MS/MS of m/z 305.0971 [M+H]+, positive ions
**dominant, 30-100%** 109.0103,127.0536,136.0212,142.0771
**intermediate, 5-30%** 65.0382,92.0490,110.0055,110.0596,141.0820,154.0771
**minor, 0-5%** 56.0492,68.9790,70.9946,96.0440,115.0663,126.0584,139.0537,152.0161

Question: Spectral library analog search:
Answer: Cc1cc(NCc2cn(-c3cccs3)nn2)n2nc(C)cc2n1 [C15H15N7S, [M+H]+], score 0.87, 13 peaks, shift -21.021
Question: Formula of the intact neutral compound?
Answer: C13H13FN6S
Question: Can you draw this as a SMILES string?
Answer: Fc1c(CC)ncnc1NCc1cn(-c2cccs2)nn1
Question: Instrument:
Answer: Orbitrap ID-X
Question: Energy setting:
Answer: NCE 60%
